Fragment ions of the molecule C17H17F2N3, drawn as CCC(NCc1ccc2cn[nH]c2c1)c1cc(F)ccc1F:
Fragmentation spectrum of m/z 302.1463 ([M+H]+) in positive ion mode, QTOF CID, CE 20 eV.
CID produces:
strong (>30%): 131.0610
medium (5-30%): 127.0357 148.0873 155.0673
weak (<5%): 302.1466
